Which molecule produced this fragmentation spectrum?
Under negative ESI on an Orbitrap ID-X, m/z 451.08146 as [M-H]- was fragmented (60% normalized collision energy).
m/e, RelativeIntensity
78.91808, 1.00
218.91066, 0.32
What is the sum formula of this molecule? C19H25BrN4O2S. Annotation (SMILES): S(=O)(=O)(NCC(c1cccnc1)N1CCN(CC)CC1)c1ccc(Br)cc1.
